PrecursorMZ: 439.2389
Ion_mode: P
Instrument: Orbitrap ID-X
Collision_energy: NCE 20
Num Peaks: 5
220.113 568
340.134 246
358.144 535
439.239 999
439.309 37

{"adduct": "[M+H]+", "candidate_formulas": "C18H32F6N2O3 (-0.2 ppm), C26H31FN2O3 (-0.6 ppm), C20H39ClN2O4S (-0.6 ppm), C27H35O3P (-1.7 ppm), C16H32F2N8O2S (-4.7 ppm); 53 CHNOPSFCl formulas within 5 ppm", "formula": "C26H31FN2O3", "groups": "amide; benzene ring; piperidine; aryl fluoride", "name": "1-(2-FLUOROBENZOYL)-3-{[4-(4-METHYLPIPERIDINE-1-CARBONYL)PHENOXY]METHYL}PIPERIDINE", "smiles": "CC1CCN(C(=O)c2ccc(OCC3CCCN(C(=O)c4ccccc4F)C3)cc2)CC1"}
